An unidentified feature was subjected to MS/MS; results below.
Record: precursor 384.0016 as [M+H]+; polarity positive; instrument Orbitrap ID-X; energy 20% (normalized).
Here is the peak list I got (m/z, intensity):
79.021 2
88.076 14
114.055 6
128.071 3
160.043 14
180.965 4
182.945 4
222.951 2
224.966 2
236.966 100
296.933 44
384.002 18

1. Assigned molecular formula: C14H14BrN3O3S
2. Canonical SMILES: O=C(CSc1nnc(-c2cccc(Br)c2)o1)N1CCOCC1
